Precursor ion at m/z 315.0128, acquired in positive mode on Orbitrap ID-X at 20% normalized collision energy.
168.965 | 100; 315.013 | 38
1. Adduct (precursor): [M+H]+
2. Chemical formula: C15H11BrN2O
3. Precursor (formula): C15H12BrN2O+
4. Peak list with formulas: 168.965 C7H6Br+
5. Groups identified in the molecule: benzene ring; pyrimidine; aryl bromide
6. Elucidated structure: O=c1c2ccccc2ncn1Cc1ccc(Br)cc1
